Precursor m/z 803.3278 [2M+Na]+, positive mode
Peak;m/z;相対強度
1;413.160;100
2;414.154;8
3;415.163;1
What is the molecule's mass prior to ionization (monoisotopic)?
390.1692
What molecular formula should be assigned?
C22H22N4O3
Instrument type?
Bruker timsTOF Pro 2
CE:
stepped 20/40/60 eV
CCS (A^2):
283.0
